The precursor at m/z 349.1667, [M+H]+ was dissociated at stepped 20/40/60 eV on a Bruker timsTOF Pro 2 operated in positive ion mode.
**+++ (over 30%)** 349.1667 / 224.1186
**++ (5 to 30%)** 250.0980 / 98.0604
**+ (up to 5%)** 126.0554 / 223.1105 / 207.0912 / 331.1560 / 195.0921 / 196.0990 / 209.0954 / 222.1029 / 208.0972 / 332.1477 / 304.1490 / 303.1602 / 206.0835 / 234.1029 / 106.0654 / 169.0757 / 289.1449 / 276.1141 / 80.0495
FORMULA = C20H20N4O2
SMILES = Cn1c(-c2cccc(NC(=O)C3CCNC(=O)C3)c2)nc2ccccc21
